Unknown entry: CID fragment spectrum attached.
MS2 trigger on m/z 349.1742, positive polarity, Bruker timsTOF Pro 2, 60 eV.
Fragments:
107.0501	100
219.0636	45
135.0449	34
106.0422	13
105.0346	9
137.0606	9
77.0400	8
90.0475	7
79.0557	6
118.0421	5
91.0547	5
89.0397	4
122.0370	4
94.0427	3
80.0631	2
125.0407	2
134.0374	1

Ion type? [M+H]+. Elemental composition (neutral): C16H23F3N2O3. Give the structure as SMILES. COc1cc(CNCC2CN(C)CCO2)ccc1OCC(F)(F)F.
